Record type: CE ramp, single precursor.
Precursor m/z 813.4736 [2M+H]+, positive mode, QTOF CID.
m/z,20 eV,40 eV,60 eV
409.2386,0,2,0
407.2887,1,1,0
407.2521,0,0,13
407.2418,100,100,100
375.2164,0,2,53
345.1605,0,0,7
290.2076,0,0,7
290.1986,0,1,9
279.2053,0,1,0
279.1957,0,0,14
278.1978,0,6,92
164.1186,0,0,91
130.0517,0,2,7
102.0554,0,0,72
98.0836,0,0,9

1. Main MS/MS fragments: 278.1978 C14H24N5O+; 164.1186 C9H14N3+; 102.0554 C4H8NO2+
2. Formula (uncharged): C19H30N6O4
3. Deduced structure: COC(=O)N(C)CC(=O)N1CCN(C2CCCN(c3cc(C)nn3C)C2=O)CC1
